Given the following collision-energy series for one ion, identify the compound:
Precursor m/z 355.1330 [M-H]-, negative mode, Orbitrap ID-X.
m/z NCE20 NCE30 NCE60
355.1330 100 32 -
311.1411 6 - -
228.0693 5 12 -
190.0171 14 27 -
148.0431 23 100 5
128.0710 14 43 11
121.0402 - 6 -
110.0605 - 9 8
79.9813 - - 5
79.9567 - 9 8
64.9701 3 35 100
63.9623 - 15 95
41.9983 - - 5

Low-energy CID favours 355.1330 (C16H23N2O5S-), whereas high-energy CID favours 64.9701 (HO2S-).
Q: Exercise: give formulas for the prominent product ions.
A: 228.0693 C10H14NO3S-; 190.0171 C6H8NO4S-; 148.0431 C5H10NO2S-; 128.0710 C6H10NO2-; 64.9701 HO2S-; 63.9623 O2S-
Q: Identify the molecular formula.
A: C16H24N2O5S
Q: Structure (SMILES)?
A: COCCN(Cc1ccccc1)S(=O)(=O)N1CCC(C(=O)O)CC1
